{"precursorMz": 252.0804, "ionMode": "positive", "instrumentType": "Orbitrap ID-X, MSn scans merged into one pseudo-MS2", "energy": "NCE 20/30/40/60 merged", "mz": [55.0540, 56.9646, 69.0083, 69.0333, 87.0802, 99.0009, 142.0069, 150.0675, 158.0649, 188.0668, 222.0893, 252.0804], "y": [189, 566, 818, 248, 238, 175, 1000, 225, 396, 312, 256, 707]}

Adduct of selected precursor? [M+H-H2O]+. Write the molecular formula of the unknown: C11H15N3O3S. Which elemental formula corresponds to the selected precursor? C11H14N3O2S+. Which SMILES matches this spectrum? N(C(=O)C1CCCCC1C(=O)O)c1nnc(C)s1.
